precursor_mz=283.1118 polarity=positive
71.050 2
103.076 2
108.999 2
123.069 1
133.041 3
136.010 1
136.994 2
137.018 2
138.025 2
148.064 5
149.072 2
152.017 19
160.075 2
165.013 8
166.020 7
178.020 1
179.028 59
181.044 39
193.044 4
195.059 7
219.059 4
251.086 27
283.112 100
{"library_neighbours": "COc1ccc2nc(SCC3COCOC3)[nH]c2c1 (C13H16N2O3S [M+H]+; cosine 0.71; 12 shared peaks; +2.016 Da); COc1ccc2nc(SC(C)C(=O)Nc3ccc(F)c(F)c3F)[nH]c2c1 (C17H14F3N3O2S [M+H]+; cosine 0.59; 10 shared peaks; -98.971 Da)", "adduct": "[M+H]+", "candidate_formulas": "C21H14O (+0.2 ppm), C13H16ClFN4 (-0.8 ppm), C13H18N2O3S (+2.5 ppm), C11H20F2N2S2 (+3.3 ppm), C15H16F2O3 (-7.9 ppm); 30 CHNOPSFCl formulas within 10 ppm", "formula": "C13H18N2O3S", "fragments": "251.086 C12H15N2O2S+, 195.059 C9H11N2OS+, 181.044 C8H9N2OS+, 179.028 C8H7N2OS+, 165.013 C7H5N2OS+", "neutral_losses": "CH4O (methanol) to 251.086", "smiles": "COCC(CSc1nc2ccc(OC)cc2[nH]1)OC", "name": "2-[(2,3-dimethoxypropyl)sulfanyl]-6-methoxy-1H-1,3-benzodiazole", "instrument": "Bruker timsTOF Pro 2", "collision_energy": "stepped 20/40/60 eV", "ccs": "163.1"}
